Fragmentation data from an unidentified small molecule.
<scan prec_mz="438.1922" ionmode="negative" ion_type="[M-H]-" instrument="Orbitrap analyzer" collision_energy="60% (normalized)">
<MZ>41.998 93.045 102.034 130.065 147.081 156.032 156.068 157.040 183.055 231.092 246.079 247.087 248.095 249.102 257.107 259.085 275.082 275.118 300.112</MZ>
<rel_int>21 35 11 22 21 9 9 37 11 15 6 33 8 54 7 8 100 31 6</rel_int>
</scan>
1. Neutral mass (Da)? 439.2008
2. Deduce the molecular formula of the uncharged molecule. C26H25N5O2
3. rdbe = 17
4. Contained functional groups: amide, aniline nitrogen, benzene ring, pyridine, indole, piperazine
5. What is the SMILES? Cc1cccc(C(=O)Nc2c(C(=O)N3CCN(c4ccccn4)CC3)[nH]c3ccccc23)c1
